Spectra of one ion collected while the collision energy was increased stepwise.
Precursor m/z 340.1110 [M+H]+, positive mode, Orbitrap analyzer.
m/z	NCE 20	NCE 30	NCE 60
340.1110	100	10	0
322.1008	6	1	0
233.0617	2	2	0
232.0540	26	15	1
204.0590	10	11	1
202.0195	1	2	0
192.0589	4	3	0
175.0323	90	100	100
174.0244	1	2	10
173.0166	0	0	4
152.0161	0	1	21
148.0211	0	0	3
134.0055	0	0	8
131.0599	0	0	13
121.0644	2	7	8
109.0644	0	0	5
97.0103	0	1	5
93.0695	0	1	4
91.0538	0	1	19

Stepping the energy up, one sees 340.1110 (C18H18N3O2S+) lose its lead to 175.0323 (C9H7N2S+).
Fragments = 232.0540 C11H10N3OS+, 204.0590 C10H10N3S+, 175.0323 C9H7N2S+, 174.0244 C9H6N2S+, 91.0538 C7H7+
Formula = C18H17N3O2S
Smiles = c1(CNC(=O)COc2ccccc2C)nccnc1-c1ccsc1
